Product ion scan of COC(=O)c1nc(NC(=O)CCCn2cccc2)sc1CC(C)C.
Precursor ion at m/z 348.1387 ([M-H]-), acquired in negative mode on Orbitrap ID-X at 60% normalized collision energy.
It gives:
57.975 8
66.034 100 C4H4N-
108.986 4 C4HN2S-
109.040 12
126.038 7
127.045 7
153.048 5 C7H9N2S-
170.015 6 C6H6N2O2S-
176.082 32
179.082 5
198.046 18 C8H10N2O2S-
213.069 5 C9H13N2O2S-
